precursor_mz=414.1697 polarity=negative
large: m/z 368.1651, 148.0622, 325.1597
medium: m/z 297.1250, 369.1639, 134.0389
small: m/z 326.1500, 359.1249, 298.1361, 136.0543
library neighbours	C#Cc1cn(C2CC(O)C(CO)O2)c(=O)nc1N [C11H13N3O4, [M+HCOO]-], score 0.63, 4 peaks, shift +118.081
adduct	[M+HCOO]-
formula	C18H20FN7O
precursor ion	C19H21FN7O3-
fragments	368.1651 C18H19FN7O-, 325.1597 C17H18FN6-, 148.0622 C6H6N5-
neutral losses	CH2O2 (formic acid from the adduct) to 368.1651
smiles	Cn1ncc2c(N3CCN(C(C(N)=O)c4ccc(F)cc4)CC3)ncnc21
name	2-(4-fluorophenyl)-2-(4-{1-methyl-1H-pyrazolo[3,4-d]pyrimidin-4-yl}piperazin-1-yl)acetamide
instrument	Bruker timsTOF Pro 2
collision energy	20/40/60 eV combined
ccs	202.5
